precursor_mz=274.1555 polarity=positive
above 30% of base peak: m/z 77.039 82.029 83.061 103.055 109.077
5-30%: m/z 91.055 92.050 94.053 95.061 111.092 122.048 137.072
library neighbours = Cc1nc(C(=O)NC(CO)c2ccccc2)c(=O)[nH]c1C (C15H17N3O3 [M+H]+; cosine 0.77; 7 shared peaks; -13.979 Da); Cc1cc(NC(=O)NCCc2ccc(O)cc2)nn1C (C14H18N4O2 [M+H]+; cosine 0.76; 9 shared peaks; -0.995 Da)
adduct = [M+H]+
formula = C15H19N3O2
fragments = 137.072 C7H9N2O+, 109.077 C6H9N2+, 103.055 C8H7+, 83.061 C4H7N2+, 77.039 C6H5+
diagnostic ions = 91.055 = benzyl/tropylium; 77.039 = phenyl
smiles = CCc1nn(C)cc1C(=O)NC(CO)c1ccccc1
instrument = Bruker timsTOF Pro 2
collision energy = 60 eV
ccs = 172.6
